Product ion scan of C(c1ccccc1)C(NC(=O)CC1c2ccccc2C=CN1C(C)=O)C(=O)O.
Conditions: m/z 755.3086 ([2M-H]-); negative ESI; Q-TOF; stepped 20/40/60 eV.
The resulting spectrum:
377.1511 100
291.1500 2
164.0718 11
CCS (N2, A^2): 266.5
